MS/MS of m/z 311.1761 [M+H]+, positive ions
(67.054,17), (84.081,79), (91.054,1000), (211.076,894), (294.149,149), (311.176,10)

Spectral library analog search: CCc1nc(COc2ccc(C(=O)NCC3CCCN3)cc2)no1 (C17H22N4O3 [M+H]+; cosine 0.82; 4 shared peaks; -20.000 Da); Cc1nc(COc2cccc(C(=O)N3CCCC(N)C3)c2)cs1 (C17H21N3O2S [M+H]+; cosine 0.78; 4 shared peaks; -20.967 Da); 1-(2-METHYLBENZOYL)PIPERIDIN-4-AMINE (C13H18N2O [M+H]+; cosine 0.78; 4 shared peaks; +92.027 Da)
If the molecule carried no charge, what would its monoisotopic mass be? 310.1681
State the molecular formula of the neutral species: C19H22N2O2
Major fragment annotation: 294.149 C19H20NO2+; 211.076 C14H11O2+; 91.054 C7H7+; 84.081 C5H10N+
Q: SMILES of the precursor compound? NC1(CNC(=O)c2ccc(OCc3ccccc3)cc2)CCC1
Instrument: Orbitrap ID-X
Collision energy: 30% (normalized)
